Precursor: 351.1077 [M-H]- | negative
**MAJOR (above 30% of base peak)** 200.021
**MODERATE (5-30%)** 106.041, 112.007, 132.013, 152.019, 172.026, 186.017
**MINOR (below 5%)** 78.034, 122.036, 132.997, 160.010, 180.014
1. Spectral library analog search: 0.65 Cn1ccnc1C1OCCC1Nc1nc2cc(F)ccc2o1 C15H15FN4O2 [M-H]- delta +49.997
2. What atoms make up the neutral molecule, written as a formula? C16H15F3N4O2
3. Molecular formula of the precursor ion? C16H14F3N4O2-
4. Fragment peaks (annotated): 200.021 C8H3F3N2O-
5. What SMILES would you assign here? Cc1cc(-c2nc(-c3ccc(OC(C)C)cc3C(F)(F)F)no2)n[nH]1
6. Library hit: 5-(5-methyl-1H-pyrazol-3-yl)-3-[4-(propan-2-yloxy)-2-(trifluoromethyl)phenyl]-1,2,4-oxadiazole
7. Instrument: Bruker timsTOF Pro 2
8. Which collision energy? 60 eV
9. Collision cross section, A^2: 189.4
